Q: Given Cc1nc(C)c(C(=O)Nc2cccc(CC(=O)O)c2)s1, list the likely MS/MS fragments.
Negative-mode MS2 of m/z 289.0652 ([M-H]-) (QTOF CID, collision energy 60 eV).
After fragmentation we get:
s above 30% of base peak: m/z 70.996
m 5-30%: m/z 112.022
w below 5%: m/z 132.043
Collision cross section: 170.2
